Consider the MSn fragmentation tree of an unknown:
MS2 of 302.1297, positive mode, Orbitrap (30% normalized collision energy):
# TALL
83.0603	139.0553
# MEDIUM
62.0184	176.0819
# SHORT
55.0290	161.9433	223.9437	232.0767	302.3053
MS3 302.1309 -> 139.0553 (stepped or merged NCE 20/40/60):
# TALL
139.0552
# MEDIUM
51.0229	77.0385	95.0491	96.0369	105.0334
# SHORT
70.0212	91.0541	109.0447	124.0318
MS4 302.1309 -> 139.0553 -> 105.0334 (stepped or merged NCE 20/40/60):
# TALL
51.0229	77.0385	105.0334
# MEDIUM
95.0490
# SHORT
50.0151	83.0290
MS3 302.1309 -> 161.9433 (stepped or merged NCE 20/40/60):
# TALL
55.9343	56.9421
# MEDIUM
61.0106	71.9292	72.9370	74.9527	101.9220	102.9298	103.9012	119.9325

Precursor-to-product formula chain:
C16H17FN3O2+ -(C8H9N3O)-> C8H8FO+ -(CH3F)-> C7H5O+
{"adduct": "[M+H]+", "formula": "C16H16FN3O2", "smiles": "c1ccn(Cc2ccc(OC)c(F)c2)c1-c1nc(CC)no1", "name": "3-ETHYL-5-{1-[(3-FLUORO-4-METHOXYPHENYL)METHYL]-1H-PYRROL-2-YL}-1,2,4-OXADIAZOLE"}
